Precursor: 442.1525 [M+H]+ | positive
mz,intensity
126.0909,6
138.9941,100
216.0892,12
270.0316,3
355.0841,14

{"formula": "C23H24ClN3O4", "precursor_ion": "C23H25ClN3O4+", "fragments": "355.0841 C19H16ClN2O3+, 126.0909 C7H12NO+", "smiles": "O=C1C(=O)C(=C(O)c2ccc(Cl)cc2)C(c2cccnc2)N1CCCN1CCOCC1", "instrument": "Orbitrap ID-X", "collision_energy": "NCE 45%"}
